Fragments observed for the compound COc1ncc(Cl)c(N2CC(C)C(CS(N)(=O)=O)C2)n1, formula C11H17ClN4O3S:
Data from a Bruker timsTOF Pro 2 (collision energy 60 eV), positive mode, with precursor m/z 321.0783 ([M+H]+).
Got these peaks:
mz_values = [164.0825,143.0011,206.1287,172.0281,150.0668,157.0167,158.0143,184.0275,170.0118,116.0132,160.0180]
intensity_values = [100,82,71,63,62,60,48,44,35,35,32]
CCS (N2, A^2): 166.9
